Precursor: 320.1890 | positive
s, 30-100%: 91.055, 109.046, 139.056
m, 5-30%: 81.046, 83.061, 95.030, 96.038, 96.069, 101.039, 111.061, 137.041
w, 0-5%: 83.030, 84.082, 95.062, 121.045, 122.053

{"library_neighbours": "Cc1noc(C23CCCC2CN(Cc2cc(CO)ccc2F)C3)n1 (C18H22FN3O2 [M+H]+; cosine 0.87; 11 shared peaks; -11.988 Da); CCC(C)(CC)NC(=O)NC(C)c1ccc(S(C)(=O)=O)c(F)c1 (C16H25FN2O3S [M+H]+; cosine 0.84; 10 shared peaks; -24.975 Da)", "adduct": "[M+H]+", "neutral_mass": "319.1808", "candidate_formulas": "C15H29NO4S (0.0 ppm), C16H22FN5O (+2.8 ppm), C16H25N5S (-4.2 ppm), C15H26FNO5 (+7.0 ppm), C13H26FN5OS (-7.8 ppm); 17 CHNOPSFCl formulas within 10 ppm", "formula": "C16H22FN5O", "diagnostic_ions": "109.046 = fluorobenzyl", "smiles": "CN(C)C1CN(Cc2cc(CO)ccc2F)CC1n1ccnn1", "name": "(3-{[(3R,4S)-3-(dimethylamino)-4-(1H-1,2,3-triazol-1-yl)pyrrolidin-1-yl]methyl}-4-fluorophenyl)methanol", "instrument": "Bruker timsTOF Pro 2", "collision_energy": "60 eV", "ccs": "174.5"}
